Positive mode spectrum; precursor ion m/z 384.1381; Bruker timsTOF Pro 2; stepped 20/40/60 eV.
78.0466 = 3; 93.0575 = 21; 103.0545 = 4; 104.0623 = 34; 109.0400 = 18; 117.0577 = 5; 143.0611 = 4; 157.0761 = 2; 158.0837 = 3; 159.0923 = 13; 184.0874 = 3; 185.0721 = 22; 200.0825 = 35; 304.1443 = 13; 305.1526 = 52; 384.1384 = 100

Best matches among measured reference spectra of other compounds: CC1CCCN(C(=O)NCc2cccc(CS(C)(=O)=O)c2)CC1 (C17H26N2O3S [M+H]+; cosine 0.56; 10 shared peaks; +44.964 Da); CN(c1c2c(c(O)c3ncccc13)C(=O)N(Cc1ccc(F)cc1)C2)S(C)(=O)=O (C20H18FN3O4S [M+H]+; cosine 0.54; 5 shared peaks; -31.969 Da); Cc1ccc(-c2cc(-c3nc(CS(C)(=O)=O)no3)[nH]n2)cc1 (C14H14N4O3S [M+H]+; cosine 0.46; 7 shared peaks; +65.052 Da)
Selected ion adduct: [M+H]+
What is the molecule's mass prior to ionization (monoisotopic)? 383.1304
Chemical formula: C20H21N3O3S
Peak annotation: 305.1526 C19H19N3O+, 200.0825 C11H10N3O+, 185.0721 C11H9N2O+, 109.0400 C5H5N2O+, 104.0623 C8H8+
Write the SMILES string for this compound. Cc1cc(C(=O)NCc2ccc(CS(C)(=O)=O)cc2)nn1-c1ccccc1
